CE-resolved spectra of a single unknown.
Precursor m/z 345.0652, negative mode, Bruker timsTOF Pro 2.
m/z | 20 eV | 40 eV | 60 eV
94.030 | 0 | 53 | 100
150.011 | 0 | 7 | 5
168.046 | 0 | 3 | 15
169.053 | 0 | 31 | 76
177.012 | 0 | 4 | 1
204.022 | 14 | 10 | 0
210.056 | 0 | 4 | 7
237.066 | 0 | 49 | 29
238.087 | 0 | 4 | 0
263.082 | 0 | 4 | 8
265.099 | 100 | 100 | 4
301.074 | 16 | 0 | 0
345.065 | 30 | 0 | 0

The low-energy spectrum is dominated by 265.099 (C16H13N2O2-), the high-energy spectrum by 94.030 (C5H4NO-).
adduct: [M-H]-
formula: C17H15ClN2O4
smiles: O=C(O)C1CCCN1C(=O)c1ccc(Oc2ccncc2)c(Cl)c1
